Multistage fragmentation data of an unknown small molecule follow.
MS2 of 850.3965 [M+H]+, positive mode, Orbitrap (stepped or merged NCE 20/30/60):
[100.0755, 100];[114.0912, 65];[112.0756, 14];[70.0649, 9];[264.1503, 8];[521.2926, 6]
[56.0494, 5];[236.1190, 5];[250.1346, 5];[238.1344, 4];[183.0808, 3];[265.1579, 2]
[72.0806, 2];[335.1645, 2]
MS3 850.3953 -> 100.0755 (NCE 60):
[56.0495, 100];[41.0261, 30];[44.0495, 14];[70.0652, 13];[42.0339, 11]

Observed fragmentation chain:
C46H56N7O7S+ -(C41H46N6O6S)-> C5H10NO+
Empirical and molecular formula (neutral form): C46H55N7O7S
Elucidated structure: Cc1nn(C)c(COc2ccc(N3CCN(S(=O)(=O)N(C)C)CC3)cc2)c1-c1cccc2c(CCCOc3cccc4ccccc34)c(C(=O)O)n(CCN3CCOCC3)c12
